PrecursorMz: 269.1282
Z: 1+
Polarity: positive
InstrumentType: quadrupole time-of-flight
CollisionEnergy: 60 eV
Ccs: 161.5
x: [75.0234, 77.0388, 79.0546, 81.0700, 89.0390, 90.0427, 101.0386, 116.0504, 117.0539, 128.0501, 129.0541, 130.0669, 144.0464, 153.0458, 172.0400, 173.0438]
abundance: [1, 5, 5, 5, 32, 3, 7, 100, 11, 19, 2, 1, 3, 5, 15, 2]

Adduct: [M+H]+
Formula: C16H16N2O2
Groups: amide; benzene ring; pyridine
Smiles: O=C(NCC1C2CCC21)c1cc2ccccc2[nH]c1=O
